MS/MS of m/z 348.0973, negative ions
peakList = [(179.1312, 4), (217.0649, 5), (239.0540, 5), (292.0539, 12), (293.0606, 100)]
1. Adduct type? [M-H]-
2. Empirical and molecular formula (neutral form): C17H14F3N3O2
3. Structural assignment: COc1ccc(C(NC(=O)c2ccc3nccn3c2)C(F)(F)F)cc1
4. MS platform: Bruker timsTOF Pro 2
5. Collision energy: 40 eV
6. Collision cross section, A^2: 188.4
